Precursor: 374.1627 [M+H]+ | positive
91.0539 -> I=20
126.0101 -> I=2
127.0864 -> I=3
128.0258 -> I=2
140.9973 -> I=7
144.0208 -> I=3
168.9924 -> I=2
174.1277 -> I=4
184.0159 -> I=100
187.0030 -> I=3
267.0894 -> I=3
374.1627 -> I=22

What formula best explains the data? C20H24ClN3O2. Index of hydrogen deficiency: 10. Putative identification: Clebopride. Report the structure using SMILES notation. COc1cc(N)c(Cl)cc1C(=O)NC1CCN(Cc2ccccc2)CC1. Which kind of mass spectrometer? Orbitrap ID-X. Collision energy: merged NCE 20/30/60.
